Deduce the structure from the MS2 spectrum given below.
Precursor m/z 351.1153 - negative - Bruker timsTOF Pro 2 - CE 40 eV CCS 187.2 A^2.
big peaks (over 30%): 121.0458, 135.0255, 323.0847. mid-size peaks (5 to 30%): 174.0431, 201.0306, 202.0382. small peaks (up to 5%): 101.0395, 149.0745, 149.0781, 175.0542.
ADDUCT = [M-H]-
NEUTRAL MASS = 352.1223
PRECURSOR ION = C20H16FN2O3-
FRAGMENTS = 323.0847 C18H12FN2O3-; 202.0382 C10H6N2O3-; 201.0306 C10H5N2O3-; 135.0255 C8H4FO-; 121.0458 C8H6F-
NEUTRAL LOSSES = C2H4 (ethylene) to 323.0847
FORMULA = C20H17FN2O3
RDBE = 13
GROUPS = amide, imide, benzene ring, aryl fluoride
NAME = 1-(3-fluorophenyl)-N-(2-methyl-1,3-dioxo-2,3-dihydro-1H-isoindol-5-yl)cyclobutane-1-carboxamide
SMILES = CN1C(=O)c2ccc(NC(=O)C3(c4cccc(F)c4)CCC3)cc2C1=O
